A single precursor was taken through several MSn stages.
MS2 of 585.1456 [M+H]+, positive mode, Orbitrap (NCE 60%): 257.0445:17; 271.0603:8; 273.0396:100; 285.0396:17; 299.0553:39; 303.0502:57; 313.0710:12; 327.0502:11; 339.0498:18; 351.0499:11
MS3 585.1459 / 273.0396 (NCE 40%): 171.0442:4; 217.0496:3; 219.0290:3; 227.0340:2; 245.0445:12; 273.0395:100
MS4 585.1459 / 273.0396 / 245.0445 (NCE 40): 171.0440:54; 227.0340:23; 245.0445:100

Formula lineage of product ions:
C25H29O16+, minus C11H20O10 gives C14H9O6+, minus CO gives C13H9O5+
Best-fit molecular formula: C25H28O16
Ontology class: Benzopyrans
2D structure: O=c1c2cc(OC3OC(CO)C(O)C(O)C3O)c(O)cc2oc2cc(O)c(C3OC(CO)C(O)C(O)C3O)c(O)c12
Assigned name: Neomangiferin
Most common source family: Gentianaceae
